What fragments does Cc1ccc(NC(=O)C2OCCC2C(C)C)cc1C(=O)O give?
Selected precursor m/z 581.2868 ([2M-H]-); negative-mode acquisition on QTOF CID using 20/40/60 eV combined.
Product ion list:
    218.1189(6) C13H16NO2-
    246.1505(54) C15H20NO2-
    290.1406(100) C16H20NO4-
